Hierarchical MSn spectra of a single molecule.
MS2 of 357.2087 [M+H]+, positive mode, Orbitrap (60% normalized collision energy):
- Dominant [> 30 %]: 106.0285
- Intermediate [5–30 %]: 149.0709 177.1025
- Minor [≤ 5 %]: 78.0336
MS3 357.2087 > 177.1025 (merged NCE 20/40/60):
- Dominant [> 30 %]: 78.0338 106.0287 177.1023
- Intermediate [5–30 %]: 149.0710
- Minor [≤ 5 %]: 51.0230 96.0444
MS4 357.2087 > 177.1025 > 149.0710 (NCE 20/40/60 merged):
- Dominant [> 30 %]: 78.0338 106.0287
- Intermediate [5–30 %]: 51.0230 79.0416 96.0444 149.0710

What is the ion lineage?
C20H26FN4O+ -(C10H13FN2)-> C10H13N2O+ -(C2H4)-> C8H9N2O+
{"formula": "C20H25FN4O", "class": "Organoheterocyclic compounds > Diazinanes > Piperazines", "smiles": "C1CN(c2ccc(F)cc2)CCN1CCC(C)NC(=O)c1cccnc1", "name": "Niaprazine"}
